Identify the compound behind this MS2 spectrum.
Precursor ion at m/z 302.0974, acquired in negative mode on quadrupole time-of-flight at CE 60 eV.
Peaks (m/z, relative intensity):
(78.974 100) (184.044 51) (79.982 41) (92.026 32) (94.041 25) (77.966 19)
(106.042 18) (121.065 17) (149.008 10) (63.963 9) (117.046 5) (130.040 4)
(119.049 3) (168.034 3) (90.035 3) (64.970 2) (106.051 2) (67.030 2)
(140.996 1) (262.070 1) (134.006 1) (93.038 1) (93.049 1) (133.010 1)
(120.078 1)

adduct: [M-H]-
neutral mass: 303.1041
formula: C15H17N3O2S
rdbe: 9
groups: sulfonamide, benzene ring, pyrazole, alkyne
smiles: C#CCn1cc(CNS(=O)(=O)c2ccccc2CC)cn1
